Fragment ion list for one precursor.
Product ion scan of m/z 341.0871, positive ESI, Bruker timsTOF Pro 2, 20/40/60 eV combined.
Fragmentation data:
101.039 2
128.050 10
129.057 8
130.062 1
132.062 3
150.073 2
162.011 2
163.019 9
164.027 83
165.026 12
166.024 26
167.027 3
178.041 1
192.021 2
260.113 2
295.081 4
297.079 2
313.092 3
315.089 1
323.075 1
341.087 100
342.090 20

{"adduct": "[M+H]+", "formula": "C16H15ClF2N2O2", "smiles": "O=C(c1ccnc2cc(Cl)ccc12)N1CCC(O)(C(F)F)CC1"}
